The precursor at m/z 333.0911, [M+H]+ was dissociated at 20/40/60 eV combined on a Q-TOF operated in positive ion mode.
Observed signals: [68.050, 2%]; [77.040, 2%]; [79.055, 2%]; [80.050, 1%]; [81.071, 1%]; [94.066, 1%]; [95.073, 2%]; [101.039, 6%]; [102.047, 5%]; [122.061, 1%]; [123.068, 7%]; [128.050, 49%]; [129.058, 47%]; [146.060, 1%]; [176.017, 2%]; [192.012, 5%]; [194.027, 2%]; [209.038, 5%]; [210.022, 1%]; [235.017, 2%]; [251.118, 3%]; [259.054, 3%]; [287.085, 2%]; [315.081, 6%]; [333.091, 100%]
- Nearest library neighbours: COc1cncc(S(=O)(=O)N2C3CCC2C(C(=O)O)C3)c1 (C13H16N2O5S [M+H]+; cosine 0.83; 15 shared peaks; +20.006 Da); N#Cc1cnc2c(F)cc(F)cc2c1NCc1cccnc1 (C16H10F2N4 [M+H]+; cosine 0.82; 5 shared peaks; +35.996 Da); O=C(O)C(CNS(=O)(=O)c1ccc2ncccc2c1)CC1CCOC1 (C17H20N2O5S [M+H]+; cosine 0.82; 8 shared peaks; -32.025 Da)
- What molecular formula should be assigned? C16H16N2O4S
- Elucidated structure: O=C(O)C1CC2CCC1N2S(=O)(=O)c1cnc2ccccc2c1
- Putative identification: 7-(quinoline-3-sulfonyl)-7-azabicyclo[2.2.1]heptane-2-carboxylic acid
